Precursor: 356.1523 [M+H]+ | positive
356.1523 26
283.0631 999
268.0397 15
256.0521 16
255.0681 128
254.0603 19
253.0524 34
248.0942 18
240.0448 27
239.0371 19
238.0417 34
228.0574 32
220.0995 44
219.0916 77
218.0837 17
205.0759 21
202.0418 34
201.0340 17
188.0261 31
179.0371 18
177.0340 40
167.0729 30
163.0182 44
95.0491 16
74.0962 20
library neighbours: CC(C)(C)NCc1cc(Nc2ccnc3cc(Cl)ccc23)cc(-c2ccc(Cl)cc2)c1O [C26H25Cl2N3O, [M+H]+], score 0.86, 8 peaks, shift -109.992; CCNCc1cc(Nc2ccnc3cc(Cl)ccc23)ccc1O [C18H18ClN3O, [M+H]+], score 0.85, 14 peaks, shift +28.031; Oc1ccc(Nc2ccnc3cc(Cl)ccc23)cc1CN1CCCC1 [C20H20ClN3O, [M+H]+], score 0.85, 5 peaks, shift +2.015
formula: C20H22ClN3O
precursor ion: C20H23ClN3O+
groups: phenol; tertiary amine; aniline nitrogen; benzene ring; pyridine; aryl chloride
name: amodiaquine
smiles: CCN(CC)Cc1cc(Nc2ccnc3cc(Cl)ccc23)ccc1O
instrument: Orbitrap ID-X, MSn scans merged into one pseudo-MS2
collision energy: stepped or merged NCE 20/30/40/60
